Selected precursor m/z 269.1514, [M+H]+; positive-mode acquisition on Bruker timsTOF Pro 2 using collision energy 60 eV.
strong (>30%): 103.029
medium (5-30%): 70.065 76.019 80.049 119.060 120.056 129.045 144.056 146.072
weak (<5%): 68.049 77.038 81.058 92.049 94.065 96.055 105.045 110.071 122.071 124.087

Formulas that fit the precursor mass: C14H16N6 (+1.8 ppm), C10H21FN2O5 (+2.5 ppm), C13H20F4O (-3.4 ppm), C11H22F2N2OS (+7.6 ppm); 18 CHNOPSFCl formulas within 10 ppm. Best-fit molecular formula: C14H16N6. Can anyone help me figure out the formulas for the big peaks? 146.072 C8H8N3+; 120.056 C6H6N3+; 119.060 C7H7N2+; 103.029 C6H3N2+; 76.019 C5H2N+. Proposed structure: CC(C)c1nnc2n1CCN(c1ccc(C#N)cn1)C2.
